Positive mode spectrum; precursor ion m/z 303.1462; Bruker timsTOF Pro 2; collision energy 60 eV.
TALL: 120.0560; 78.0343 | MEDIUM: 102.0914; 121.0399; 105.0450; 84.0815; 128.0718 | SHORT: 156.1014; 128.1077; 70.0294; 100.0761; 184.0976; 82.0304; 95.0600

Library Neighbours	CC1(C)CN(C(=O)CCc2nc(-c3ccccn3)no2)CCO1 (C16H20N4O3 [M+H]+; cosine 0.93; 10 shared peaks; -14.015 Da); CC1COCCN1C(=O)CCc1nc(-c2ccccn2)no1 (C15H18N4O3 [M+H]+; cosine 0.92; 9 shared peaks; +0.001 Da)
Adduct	[M+H]+
Formula	C15H18N4O3
Fragments	120.0560 C6H6N3+; 102.0914 C5H12NO+; 78.0343 C5H4N+
Rdbe	9
Smiles	C1CN(C(=O)CCc2nc(-c3ccccn3)no2)CC(C)O1
